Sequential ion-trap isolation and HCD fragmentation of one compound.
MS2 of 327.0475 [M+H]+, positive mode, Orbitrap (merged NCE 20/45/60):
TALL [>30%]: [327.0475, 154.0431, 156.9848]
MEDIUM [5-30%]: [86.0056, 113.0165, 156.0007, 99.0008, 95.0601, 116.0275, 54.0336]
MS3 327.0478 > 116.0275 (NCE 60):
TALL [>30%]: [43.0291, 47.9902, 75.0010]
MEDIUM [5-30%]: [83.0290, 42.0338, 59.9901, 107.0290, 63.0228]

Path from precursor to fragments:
C13H13ClFN4OS+ -(C10H7ClFNO)-> C3H6N3S+
1. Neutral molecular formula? C13H12ClFN4OS
2. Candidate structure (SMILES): Cc1nnc(N2CC(NC(=O)c3cc(F)cc(Cl)c3)C2)s1
